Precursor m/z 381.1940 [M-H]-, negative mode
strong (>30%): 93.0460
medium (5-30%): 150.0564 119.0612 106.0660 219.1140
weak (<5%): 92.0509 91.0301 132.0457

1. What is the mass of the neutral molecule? 382.2005
2. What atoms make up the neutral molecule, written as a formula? C21H26N4O3
3. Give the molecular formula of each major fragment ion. 219.1140 C12H15N2O2-; 119.0612 C7H7N2-; 106.0660 C7H8N-; 93.0460 C5H5N2-; 91.0301 C5H3N2-
4. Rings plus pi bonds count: 11
5. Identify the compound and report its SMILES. Cc1ccc(NC(=O)c2cccnc2NC(C)C)cc1C(=O)N1CCOCC1
6. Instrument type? Bruker timsTOF Pro 2
7. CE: 60 eV
8. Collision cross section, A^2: 199.6
